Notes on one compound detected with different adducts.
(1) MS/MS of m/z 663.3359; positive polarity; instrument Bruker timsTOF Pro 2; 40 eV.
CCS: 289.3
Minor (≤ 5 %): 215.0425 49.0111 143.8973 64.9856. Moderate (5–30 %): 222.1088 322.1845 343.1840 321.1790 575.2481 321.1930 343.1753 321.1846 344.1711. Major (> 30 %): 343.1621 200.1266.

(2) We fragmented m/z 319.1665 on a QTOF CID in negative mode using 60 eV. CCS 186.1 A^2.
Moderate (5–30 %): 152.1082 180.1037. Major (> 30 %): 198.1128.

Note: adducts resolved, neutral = 320.1733 from 663.3359 as [2M+Na]+; 320.1738 from 319.1665 as [M-H]-.
What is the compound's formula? C17H24N2O4
Assigned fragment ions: from the [2M+Na]+ precursor, 343.1621 C17H24N2NaO4+
Enter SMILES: Cc1cc(C)c(C(=O)N2CCC(C3CCC(C(=O)O)O3)CC2)[nH]1
